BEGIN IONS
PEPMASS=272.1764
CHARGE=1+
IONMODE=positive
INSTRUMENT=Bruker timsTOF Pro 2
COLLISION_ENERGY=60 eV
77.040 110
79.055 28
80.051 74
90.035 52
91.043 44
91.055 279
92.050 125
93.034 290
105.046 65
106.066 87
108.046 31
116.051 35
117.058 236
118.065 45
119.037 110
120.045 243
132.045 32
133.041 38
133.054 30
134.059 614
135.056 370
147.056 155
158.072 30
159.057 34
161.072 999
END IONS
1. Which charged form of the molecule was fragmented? [M+H]+
2. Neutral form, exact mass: 271.1685
3. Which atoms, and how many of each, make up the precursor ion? C16H22N3O+
4. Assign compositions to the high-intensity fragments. 161.072 C9H9N2O+; 147.056 C8H7N2O+; 135.056 C7H7N2O+; 120.045 C7H6NO+; 91.055 C7H7+
5. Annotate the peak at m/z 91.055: C7H7+
6. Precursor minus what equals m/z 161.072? C7H13N
7. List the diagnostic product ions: 77.040 = phenyl
8. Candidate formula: C16H21N3O
9. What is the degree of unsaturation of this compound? 8
10. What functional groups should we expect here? tertiary amine; aniline nitrogen; benzene ring; piperazine
11. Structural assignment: c1ccc2oc(N3CCN(C4CCCC4)CC3)nc2c1
12. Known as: 2-(4-cyclopentylpiperazin-1-yl)-1,3-benzoxazole
